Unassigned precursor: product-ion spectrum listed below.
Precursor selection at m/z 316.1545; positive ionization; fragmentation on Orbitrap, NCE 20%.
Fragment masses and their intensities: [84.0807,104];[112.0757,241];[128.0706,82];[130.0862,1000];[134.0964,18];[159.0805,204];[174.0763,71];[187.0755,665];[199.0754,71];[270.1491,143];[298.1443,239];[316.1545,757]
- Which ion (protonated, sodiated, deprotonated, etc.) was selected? [M+H]+
- Formula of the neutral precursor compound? C18H21NO4
- Canonical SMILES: Cc1ccc2c(CC(=O)N3CCCC(C(=O)O)C3)coc2c1C
